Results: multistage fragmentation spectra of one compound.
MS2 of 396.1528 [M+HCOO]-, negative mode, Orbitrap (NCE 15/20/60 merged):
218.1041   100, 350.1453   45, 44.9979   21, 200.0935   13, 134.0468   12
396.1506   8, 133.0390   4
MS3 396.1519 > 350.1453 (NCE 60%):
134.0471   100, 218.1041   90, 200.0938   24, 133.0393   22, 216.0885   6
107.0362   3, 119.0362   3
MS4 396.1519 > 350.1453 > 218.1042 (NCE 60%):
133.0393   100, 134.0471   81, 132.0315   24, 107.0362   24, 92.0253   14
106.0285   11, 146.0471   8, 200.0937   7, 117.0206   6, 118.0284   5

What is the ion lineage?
C16H22N5O7- -(CH2O2)-> C15H20N5O5- -(C5H8O4)-> C10H12N5O-
Determine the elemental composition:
C15H21N5O5
Translate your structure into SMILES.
OCC1OC(n2cnc3c(NC4CCCC4O)ncnc32)C(O)C1O
Known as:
N-2-Hydroxycyclopentyladenosine
